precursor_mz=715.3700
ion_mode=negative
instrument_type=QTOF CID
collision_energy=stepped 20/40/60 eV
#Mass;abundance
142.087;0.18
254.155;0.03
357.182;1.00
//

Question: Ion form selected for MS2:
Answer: [2M-H]-
Question: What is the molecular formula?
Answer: C20H26N2O4
Question: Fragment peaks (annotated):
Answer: 357.182 C20H25N2O4-; 142.087 C7H12NO2-
Question: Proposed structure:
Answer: C1Cc2ccccc2C(CC(=O)NC2(C(=O)O)CCCCC2)N1C(C)=O
